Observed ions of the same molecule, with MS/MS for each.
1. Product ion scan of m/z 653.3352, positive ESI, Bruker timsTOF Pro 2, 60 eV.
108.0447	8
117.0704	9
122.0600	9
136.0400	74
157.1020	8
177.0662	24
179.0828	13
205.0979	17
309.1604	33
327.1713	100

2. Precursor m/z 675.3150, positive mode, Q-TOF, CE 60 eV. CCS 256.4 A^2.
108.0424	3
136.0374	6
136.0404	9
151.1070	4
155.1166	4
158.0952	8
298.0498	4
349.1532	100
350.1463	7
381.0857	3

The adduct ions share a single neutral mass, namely 326.1640 from 653.3352 as [2M+H]+; 326.1629 from 675.3150 as [2M+Na]+.
- Best-fit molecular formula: C19H22N2O3
- Fragment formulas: from the [2M+Na]+ precursor, 349.1532 C19H22N2NaO3+, 158.0952 C9H13NNa+, 136.0404 C7H6NO2+, 136.0374 C5H7NNaO2+, 108.0424 C4H7NNaO+
- Top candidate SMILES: Cn1ccc(C(=O)N2CCC(c3ccccc3)C(CO)C2)cc1=O
